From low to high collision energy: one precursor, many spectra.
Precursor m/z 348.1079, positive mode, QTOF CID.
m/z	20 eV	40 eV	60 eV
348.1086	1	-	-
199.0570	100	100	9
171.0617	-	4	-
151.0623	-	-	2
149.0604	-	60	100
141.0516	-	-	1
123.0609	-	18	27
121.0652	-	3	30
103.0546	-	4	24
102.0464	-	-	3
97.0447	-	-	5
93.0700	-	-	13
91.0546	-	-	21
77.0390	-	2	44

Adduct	[M+H]+
Formula	C15H19F2NO4S
Smiles	Cc1cc(C(=O)N2CCS(=O)(=O)C(C)C2)cc(C)c1OC(F)F
Name	4-[4-(difluoromethoxy)-3,5-dimethylbenzoyl]-2-methyl-1lambda6-thiomorpholine-1,1-dione
